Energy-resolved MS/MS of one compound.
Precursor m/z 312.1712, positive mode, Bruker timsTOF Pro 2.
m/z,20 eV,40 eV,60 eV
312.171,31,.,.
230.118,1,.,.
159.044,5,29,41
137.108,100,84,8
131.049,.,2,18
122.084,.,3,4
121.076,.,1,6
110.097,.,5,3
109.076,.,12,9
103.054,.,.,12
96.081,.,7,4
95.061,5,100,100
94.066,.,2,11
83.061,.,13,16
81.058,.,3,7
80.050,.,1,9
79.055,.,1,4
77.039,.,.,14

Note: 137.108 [C8H13N2+] is the top peak at low CE, replaced by 95.061 [C5H7N2+] once the energy is high.
{"adduct": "[M+H]+", "fragments": "159.044 C10H7O2+, 137.108 C8H13N2+, 131.049 C9H7O+, 103.054 C8H7+, 95.061 C5H7N2+, 83.061 C4H7N2+, 77.039 C6H5+", "formula": "C18H21N3O2", "smiles": "Cc1cccc2c(C(=O)NC(c3cnn(C)c3)C(C)C)coc12", "name": "7-methyl-N-[2-methyl-1-(1-methyl-1H-pyrazol-4-yl)propyl]-1-benzofuran-3-carboxamide"}
